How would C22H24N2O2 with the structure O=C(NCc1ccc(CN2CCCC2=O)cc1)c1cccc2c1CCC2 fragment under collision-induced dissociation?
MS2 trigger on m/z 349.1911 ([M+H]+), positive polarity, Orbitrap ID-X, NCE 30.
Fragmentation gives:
m/z (Th) | Relative intensity
98.0597 | 11
105.0695 | 7
143.0489 | 3
145.0645 | 52
176.1071 | 6
188.1070 | 100
264.1387 | 6
